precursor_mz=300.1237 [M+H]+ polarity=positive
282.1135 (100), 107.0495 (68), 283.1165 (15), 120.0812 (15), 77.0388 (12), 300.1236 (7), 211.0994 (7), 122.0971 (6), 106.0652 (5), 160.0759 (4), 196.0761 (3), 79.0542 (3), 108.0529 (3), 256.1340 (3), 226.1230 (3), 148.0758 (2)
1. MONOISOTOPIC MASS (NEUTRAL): 299.1158
2. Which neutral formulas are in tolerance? C17H17NO4 (+2.2 ppm), C11H18N5O3P (+5.7 ppm), C12H15F2N5O2 (-9.9 ppm); 33 CHNOPSFCl formulas within 10 ppm
3. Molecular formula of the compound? C17H17NO4
4. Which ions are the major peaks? 282.1135 C17H16NO3+, 211.0994 C14H13NO+, 160.0759 C10H10NO+, 122.0971 C8H12N+, 120.0812 C8H10N+, 107.0495 C7H7O+, 106.0652 C7H8N+, 77.0388 C6H5+
5. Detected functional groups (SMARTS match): carboxylic acid, amide, phenol, benzene ring
6. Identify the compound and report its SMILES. Cc1cc(C)c(C(=O)O)cc1NC(=O)Cc1ccc(O)cc1
7. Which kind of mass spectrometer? Bruker timsTOF Pro 2
8. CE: 20/40/60 eV combined
9. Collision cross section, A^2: 251.1
